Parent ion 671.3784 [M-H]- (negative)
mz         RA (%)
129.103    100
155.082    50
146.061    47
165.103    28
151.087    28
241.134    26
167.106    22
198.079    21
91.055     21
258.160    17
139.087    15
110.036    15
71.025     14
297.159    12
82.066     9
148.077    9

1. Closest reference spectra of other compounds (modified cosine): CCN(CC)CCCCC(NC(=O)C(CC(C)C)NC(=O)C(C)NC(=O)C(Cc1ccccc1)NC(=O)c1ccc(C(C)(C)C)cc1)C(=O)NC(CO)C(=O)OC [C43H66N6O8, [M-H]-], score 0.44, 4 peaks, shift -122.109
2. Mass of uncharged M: 672.3887
3. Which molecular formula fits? C39H52N4O6
4. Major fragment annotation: 241.134 C15H17N2O-, 167.106 C8H13N3O-, 165.103 C9H13N2O-, 155.082 C7H11N2O2-, 151.087 C8H11N2O-, 146.061 C9H8NO-, 129.103 C6H13N2O-, 91.055 C7H7-
5. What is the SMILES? CC(C)CC(NC(=O)C(Cc1ccccc1)CC(O)C(Cc1ccccc1)NC(=O)OC(C)(C)C)C(=O)NC(Cc1ccccc1)C(N)=O
6. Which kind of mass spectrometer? Orbitrap ID-X
7. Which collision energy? NCE 60%
